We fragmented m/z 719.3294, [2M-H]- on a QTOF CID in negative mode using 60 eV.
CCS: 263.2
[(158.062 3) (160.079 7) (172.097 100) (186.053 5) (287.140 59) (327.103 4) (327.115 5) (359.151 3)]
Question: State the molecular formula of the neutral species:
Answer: C19H24N2O5
Question: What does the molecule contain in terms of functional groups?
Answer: carboxylic acid; amide; lactam; benzene ring
Question: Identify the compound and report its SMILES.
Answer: C1(N(CCC(=O)O)C(=O)C2CC(=O)N(C)c3ccccc32)CCOCC1
Question: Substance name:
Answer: 3-[1-(1-methyl-2-oxo-1,2,3,4-tetrahydroquinolin-4-yl)-N-(oxan-4-yl)formamido]propanoic acid
